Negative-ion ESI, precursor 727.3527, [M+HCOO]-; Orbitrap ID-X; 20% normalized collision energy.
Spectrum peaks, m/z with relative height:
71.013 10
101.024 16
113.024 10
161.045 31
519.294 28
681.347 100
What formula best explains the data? C35H54O13. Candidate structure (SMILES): OC1C(O)C(C)OC(OC2CCC3(C)C(CCC4C3CCC3(C)C(C5=CC(=O)OC5)CCC43O)C2)C1OC1OC(CO)C(O)C(O)C1O. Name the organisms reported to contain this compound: Digitalis lanata.
